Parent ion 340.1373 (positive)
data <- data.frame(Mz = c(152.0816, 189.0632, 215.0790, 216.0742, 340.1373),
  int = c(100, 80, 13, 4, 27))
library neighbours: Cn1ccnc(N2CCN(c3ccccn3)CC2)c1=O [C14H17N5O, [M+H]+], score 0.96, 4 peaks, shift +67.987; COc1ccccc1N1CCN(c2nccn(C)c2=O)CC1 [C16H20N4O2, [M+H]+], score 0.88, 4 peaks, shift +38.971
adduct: [M+H]+
candidate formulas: C13H21N7S2 (+0.1 ppm), C15H16F3N5O (-2.0 ppm), C10H22N5O6P (-2.2 ppm), C15H22ClN5S (+4.7 ppm); 23 CHNOPSFCl formulas within 5 ppm
formula: C15H16F3N5O
groups: pyridine, piperazine, trifluoromethyl
smiles: c1cc(C(F)(F)F)cnc1N1CCN(c2nccn(C)c2=O)CC1
instrument: Orbitrap ID-X
collision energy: NCE 30
